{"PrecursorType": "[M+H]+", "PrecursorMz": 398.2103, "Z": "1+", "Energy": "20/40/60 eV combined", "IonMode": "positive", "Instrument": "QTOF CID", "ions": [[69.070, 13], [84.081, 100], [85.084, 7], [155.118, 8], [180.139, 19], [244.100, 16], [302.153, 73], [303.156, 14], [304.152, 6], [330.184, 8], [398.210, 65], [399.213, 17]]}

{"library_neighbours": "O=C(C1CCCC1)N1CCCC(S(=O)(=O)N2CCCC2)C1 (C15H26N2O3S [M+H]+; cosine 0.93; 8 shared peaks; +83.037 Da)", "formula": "C19H31N3O4S", "smiles": "O=C(C1CC1)N1CCN(S(=O)(=O)C2CCCN(C(=O)C3CCCC3)C2)CC1"}
